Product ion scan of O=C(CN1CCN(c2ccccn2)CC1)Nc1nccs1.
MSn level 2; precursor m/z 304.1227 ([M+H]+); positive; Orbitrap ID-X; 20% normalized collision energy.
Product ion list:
• m/z 121.0760, Int. 64 = C7H9N2+
• m/z 147.0916, Int. 4 = C9H11N2+
• m/z 176.1182, Int. 100 = C10H14N3+
• m/z 204.1132, Int. 15 = C11H14N3O+
• m/z 304.1227, Int. 95 = C14H18N5OS+
